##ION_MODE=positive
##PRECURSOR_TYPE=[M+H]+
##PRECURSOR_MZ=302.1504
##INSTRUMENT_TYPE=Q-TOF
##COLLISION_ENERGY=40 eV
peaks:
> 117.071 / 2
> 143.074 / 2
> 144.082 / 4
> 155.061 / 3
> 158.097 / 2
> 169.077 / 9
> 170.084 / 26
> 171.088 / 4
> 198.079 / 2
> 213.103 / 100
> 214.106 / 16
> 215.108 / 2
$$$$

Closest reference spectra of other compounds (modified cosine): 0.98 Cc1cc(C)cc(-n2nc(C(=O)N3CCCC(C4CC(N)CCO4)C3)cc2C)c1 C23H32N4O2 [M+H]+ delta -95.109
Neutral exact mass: 301.1426
Formula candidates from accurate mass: C16H19N3O3 (+1.6 ppm), C10H25Cl2N5O (-1.6 ppm), C13H26ClF2NS (-3.8 ppm), C9H16FN9O2 (+6.7 ppm), C16H19F4N (-7.4 ppm); 31 CHNOPSFCl formulas within 10 ppm
What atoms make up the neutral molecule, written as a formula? C16H19N3O3
Which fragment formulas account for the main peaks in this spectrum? 213.103 C13H13N2O+, 170.084 C11H10N2+, 169.077 C11H9N2+
Please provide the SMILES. Cc1cc(C)cc(-n2nc(C(=O)OC(C)C(N)=O)cc2C)c1
